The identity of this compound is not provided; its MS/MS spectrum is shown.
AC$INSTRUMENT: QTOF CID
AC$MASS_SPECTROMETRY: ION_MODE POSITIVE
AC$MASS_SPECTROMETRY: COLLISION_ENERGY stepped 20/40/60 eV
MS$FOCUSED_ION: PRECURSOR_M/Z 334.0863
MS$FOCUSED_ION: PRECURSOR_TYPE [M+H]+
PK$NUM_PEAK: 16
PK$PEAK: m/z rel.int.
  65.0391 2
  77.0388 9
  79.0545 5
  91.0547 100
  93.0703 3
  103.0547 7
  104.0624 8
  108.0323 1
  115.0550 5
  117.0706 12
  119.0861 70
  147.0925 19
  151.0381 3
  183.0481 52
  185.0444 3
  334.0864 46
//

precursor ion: C15H16N3O4S+
formula: C15H15N3O4S
rdbe: 10
smiles: CC(C)c1ccc(S(=O)(=O)Nc2nnc(-c3ccco3)o2)cc1
